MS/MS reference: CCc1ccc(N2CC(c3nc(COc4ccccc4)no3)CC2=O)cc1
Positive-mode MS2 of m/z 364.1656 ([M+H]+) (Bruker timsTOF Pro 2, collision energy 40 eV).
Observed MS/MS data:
# big peaks (>30%)
188.108 [C12H14NO+],149.072 [C8H9N2O+],134.097 [C9H12N+]
# mid-size peaks (5-30%)
203.082 [C11H11N2O2+],186.092 [C12H12NO+],160.113 [C11H14N+],160.077 [C10H10NO+],150.055,146.061 [C9H8NO+],132.081 [C9H10N+],132.045 [C8H6NO+],119.073 [C8H9N+],107.050 [C7H7O+],79.055 [C6H7+],77.039 [C6H5+]
# small peaks (<5%)
121.077
CCS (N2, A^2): 185.5
